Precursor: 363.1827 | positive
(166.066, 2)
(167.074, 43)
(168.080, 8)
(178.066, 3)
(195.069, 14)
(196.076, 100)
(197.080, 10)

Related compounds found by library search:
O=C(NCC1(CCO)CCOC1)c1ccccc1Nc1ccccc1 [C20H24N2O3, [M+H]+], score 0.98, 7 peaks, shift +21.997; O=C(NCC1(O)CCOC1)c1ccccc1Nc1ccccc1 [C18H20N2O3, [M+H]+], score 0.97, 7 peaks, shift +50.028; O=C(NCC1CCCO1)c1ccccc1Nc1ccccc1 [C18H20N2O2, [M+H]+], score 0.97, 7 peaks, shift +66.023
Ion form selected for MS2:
[M+H]+
Formula:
C21H22N4O2
Annotate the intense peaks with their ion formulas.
196.076 C13H10NO+, 178.066 C13H8N+, 167.074 C12H9N+
Putative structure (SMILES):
O=C(c1ccccc1Nc1ccccc1)N1CCOC(Cn2cccn2)C1
Which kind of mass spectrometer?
Bruker timsTOF Pro 2
CE:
60 eV
